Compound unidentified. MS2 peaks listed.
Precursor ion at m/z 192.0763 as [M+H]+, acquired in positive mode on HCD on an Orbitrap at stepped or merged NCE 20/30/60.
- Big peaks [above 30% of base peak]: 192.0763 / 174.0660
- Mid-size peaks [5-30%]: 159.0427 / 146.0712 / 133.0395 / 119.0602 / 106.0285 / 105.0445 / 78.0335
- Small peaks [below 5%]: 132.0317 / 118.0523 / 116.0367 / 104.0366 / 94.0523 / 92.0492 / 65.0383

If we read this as [M+H]+, the neutral should be 192.0763 - 1.0073 = 191.0690 Da.
C9H9N3O2 is the only composition matching at 5 ppm (delta -2.4 ppm, RDBE 7).
Consistent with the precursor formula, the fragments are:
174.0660 C9H8N3O+, loss of water (H2O)
159.0427 C8H5N3O+, loss of CH5O
146.0712 C8H8N3+, loss of formic acid (or H2O + CO) (CH2O2)
78.0335 C5H4N+, loss of C4H6N2O2
Taken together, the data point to 4-(1-methyl-1H-pyrazol-4-yl)-1H-pyrrole-3-carboxylic acid (C9H9N3O2; Cn1cc(-c2c[nH]cc2C(=O)O)cn1).
